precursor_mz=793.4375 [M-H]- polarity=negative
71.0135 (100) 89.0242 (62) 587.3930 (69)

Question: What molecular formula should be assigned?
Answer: C42H66O14
Question: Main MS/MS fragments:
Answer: 587.3930 C35H55O7-; 89.0242 C3H5O3-; 71.0135 C3H3O2-
Question: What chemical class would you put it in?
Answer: Terpene glycosides
Question: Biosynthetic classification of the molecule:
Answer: Terpenoids; Triterpenoids; Ursane and Taraxastane triterpenoids
Question: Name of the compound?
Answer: Quinovic acid 3-O-(6-deoxy-beta-D-glucopyranoside) 28-O-beta-D-glucopyranosyl ester
Question: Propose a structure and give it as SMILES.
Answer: CC1CCC2(C(=O)OC3OC(CO)C(O)C(O)C3O)CCC3(C(=O)O)C(=CCC4C5(C)CCC(OC6OC(C)C(O)C(O)C6O)C(C)(C)C5CCC43C)C2C1C
Question: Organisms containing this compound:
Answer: Uncaria tomentosa, Tetraena coccinea, Sinoadina racemosa and others
Question: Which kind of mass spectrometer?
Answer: Orbitrap ID-X
Question: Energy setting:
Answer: NCE 60%
